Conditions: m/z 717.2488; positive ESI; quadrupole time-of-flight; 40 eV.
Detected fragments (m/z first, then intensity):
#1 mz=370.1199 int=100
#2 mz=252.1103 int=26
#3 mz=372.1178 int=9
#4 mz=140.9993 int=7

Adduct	[2M+Na]+
Formula	C17H21N3O3S
Smiles	Cc1cc(NC(=O)CCc2ccccc2)n(C2CCS(=O)(=O)C2)n1
